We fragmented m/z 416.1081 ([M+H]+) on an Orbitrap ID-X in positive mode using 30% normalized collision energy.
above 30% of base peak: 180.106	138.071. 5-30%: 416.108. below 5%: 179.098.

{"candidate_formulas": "C10H23ClFN3O11 (+0.7 ppm), C20H18FN3O4S (+1.5 ppm), C19H17N3O8 (-1.8 ppm), C18H20F2NO6P (+2.9 ppm), C10H25ClF2N5O4PS (-3.2 ppm); 102 CHNOPSFCl formulas within 5 ppm", "formula": "C20H18FN3O4S", "name": "1-{4H-CHROMENO[3,4-D][1,2]OXAZOLE-8-SULFONYL}-4-(4-FLUOROPHENYL)PIPERAZINE", "smiles": "O1Cc2cnoc2-c2cc(S(=O)(=O)N3CCN(c4ccc(F)cc4)CC3)ccc21"}
